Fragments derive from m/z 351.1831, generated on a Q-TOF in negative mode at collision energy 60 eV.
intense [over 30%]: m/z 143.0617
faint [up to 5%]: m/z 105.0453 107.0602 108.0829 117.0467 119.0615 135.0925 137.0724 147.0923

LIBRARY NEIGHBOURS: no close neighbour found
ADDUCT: [M-H]-
FORMULA: C20H24N4O2
PRECURSOR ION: C20H23N4O2-
SMILES: CCn1cc(C2OCCC2CNc2nc3ccccc3cc2CO)cn1
NAME: rac-[2-({[(2R,3S)-2-(1-ethyl-1H-pyrazol-4-yl)oxolan-3-yl]methyl}amino)quinolin-3-yl]methanol
